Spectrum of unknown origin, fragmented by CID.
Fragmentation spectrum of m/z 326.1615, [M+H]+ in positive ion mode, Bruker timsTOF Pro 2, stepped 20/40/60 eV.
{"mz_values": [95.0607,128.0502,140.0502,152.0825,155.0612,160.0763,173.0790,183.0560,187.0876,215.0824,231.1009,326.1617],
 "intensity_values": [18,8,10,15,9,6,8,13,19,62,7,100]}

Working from [M+H]+: M = 326.1615 - 1.0073 = 325.1542 Da.
Within 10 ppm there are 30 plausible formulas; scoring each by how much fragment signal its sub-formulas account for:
C17H19N5O2 +1.1 ppm, 96%
C12H20ClN9 +3.7 ppm, 85%
C15H18F3N5 +8.6 ppm, 88%
Scoring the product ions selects C17H19N5O2 (mass error +1.1 ppm, RDBE 11).
My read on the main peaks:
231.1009 C12H13N3O2+, loss of C5H7N2
215.0824 C12H11N2O2+, loss of C5H9N3
187.0876 C11H11N2O+, loss of C6H9N3O
183.0560 C11H7N2O+, loss of C6H13N3O
155.0612 C10H7N2+, loss of C7H13N3O2
152.0825 C7H10N3O+, loss of C10H10N2O
140.0502 C10H6N+, loss of C7H14N4O2
128.0502 C9H6N+, loss of C8H14N4O2
95.0607 C5H7N2+, loss of C12H13N3O2
Match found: C17H19N5O2 / COc1cc(CNC(=O)NCc2cnn(C)c2)c2ccccc2n1
